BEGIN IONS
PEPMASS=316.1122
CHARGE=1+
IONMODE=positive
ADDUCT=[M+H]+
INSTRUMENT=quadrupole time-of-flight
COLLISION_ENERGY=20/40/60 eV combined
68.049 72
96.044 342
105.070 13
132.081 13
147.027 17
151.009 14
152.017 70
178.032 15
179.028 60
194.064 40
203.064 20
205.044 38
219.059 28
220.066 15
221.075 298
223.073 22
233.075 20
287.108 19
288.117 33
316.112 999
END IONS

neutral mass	315.1041
precursor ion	C16H18N3O2S+
fragments	288.117 C15H18N3OS+, 221.075 C11H13N2OS+, 205.044 C10H9N2OS+, 179.028 C8H7N2OS+, 96.044 C5H6NO+, 68.049 C4H6N+
neutral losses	CO (carbon monoxide) to 288.117
formula	C16H17N3O2S
rdbe	10
groups	thiophene, pyrimidine
smiles	Cc1cc(Cn2cnc3sc4c(c3c2=O)CCC(C)C4)on1
